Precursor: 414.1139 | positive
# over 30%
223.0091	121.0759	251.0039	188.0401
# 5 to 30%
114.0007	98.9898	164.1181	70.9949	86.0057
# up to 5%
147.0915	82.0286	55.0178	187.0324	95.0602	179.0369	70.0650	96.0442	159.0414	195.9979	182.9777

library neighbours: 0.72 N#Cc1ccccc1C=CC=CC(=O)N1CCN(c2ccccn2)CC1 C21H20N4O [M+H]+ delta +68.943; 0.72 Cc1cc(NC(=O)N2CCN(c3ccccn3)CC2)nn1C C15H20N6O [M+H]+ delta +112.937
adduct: [M+H]+
candidate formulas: C12H23F3NO9P (+0.9 ppm), C20H20ClN5OS (-2.6 ppm), C15H22F3N3O3S2 (+2.8 ppm), C13H19F4N7S2 (-3.2 ppm); 98 CHNOPSFCl formulas within 5 ppm
formula: C20H20ClN5OS
smiles: O=C(Cc1csc(Nc2cccc(Cl)c2)n1)N1CCN(c2ccccn2)CC1
instrument: Orbitrap ID-X
collision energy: 60% (normalized)
